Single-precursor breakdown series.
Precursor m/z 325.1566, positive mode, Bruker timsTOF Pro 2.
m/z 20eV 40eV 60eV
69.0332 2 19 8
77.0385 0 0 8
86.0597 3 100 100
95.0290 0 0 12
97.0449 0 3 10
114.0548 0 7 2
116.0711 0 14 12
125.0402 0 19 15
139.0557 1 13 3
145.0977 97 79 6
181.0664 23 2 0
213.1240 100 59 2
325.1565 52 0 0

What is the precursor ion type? [M+H]+. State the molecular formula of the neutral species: C16H21FN2O4. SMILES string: CNC(=O)C1CN(C(=O)CCCOc2ccccc2F)CCO1. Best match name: 4-[4-(2-fluorophenoxy)butanoyl]-N-methylmorpholine-2-carboxamide.
